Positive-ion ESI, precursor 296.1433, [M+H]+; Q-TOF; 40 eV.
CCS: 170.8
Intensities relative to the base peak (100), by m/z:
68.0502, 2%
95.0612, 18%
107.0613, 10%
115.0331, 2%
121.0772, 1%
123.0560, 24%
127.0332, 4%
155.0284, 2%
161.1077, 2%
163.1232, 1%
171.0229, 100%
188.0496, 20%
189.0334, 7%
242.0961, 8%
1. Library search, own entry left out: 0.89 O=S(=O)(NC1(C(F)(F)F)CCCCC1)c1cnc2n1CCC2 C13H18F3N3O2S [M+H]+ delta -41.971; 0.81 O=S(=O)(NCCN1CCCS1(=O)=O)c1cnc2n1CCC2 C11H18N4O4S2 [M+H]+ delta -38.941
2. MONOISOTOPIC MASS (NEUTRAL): 295.1354
3. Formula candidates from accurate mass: C22H17N (-0.3 ppm), C14H21N3O2S (+2.0 ppm), C19H18FNO (-4.1 ppm), C13H26ClNO2S (-4.2 ppm), C11H25N3O2S2 (-9.5 ppm); 22 CHNOPSFCl formulas within 10 ppm
4. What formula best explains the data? C14H21N3O2S
5. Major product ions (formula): 242.0961 C10H16N3O2S+, 107.0613 C6H7N2+, 95.0612 C5H7N2+
6. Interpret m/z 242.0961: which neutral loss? C4H6
7. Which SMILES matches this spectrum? O=S(=O)(c1cnc2n1CCC2)N(C1CCC1)C1CCC1
